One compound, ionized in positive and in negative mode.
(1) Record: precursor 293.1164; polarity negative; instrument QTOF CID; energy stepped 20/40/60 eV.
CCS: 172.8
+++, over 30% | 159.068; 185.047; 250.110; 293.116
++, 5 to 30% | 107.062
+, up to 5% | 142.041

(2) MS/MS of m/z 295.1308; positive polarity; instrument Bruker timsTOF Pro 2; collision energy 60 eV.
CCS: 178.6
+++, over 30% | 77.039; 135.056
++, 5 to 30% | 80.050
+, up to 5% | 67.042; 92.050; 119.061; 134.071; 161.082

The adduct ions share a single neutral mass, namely 294.1237 from 293.1164 as [M-H]-; 294.1235 from 295.1308 as [M+H]+.
1. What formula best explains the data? C15H14N6O
2. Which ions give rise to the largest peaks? from the [M-H]- precursor, 185.047 C9H5N4O-; 159.068 C8H7N4-; 107.062 C6H7N2-
3. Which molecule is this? N-[3-(4H-1,2,4-triazol-3-yl)phenyl]-1H,4H,5H,6H-cyclopenta[c]pyrazole-3-carboxamide
4. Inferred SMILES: O=C(Nc1cccc(-c2nnc[nH]2)c1)c1n[nH]c2c1CCC2
